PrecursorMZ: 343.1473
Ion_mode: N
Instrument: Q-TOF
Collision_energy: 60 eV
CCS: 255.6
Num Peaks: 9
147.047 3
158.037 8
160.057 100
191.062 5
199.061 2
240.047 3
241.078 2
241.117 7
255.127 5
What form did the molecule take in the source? [M-H]-. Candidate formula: C19H21FN2O3. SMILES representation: Cc1nc2cc(F)ccc2cc1C(=O)N1CCCCC1CCC(=O)O.
